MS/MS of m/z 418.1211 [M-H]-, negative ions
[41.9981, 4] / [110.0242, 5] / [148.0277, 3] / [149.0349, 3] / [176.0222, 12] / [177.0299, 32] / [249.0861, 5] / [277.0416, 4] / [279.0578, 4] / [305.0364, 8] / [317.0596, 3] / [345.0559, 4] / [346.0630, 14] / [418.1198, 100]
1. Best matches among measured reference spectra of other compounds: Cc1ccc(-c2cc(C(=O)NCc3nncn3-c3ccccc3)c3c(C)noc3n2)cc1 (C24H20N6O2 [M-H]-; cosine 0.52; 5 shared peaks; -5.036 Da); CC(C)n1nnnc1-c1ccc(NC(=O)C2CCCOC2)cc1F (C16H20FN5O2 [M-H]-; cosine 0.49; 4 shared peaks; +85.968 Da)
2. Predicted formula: C20H19F2N3O5
3. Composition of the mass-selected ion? C20H18F2N3O5-
4. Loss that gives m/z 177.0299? C12H13F2NO2
5. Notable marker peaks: 41.9981 = cyanate
6. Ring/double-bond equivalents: 12
7. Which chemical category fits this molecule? Pyridines and derivatives / Pyridinecarboxylic acids and derivatives
8. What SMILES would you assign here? CC1CCOC2Cn3cc(C(=O)NCc4ccc(F)cc4F)c(=O)c(O)c3C(=O)N12
9. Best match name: Dolutegravir
10. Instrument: Orbitrap ID-X
11. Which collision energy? NCE 20/45/60 merged
